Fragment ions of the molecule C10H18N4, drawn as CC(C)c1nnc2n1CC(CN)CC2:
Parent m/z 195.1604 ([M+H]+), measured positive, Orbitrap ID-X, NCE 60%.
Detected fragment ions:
70.065[1000];166.134[785];125.095[676];164.118[479];162.103[454];55.054[418];150.102[339];138.102[328];97.008[295];178.134[207];43.054[206];68.049[185];151.110[175];41.038[172];110.071[168];179.129[158];124.087[156];136.087[150]
